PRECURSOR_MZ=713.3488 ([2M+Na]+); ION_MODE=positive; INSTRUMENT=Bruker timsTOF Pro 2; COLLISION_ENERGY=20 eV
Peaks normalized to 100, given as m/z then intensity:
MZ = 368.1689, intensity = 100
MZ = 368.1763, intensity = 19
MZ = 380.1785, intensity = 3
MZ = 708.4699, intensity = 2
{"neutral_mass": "345.1801", "formula": "C17H23N5O3", "fragments": "368.1689 C17H23N5NaO3+"}
